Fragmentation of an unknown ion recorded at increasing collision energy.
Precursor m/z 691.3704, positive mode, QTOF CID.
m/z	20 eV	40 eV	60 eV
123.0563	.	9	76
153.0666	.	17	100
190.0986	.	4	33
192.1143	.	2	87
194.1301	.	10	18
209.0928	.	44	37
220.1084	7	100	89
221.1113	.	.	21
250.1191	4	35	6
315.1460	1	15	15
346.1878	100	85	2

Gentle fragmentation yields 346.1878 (C17H24N5O3+) as the main ion, while stronger fragmentation makes 153.0666 (C7H9N2O2+) the main ion.
{"adduct": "[2M+H]+", "fragments": "346.1878 C17H24N5O3+; 315.1460 C16H19N4O3+; 250.1191 C12H16N3O3+; 220.1084 C11H14N3O2+; 209.0928 C10H13N2O3+; 194.1301 C10H16N3O+; 192.1143 C10H14N3O+; 190.0986 C10H12N3O+", "formula": "C17H23N5O3", "smiles": "CCc1onc(C)c1NC(=O)C1CC(=O)N(C)C1c1cnn(C)c1C"}
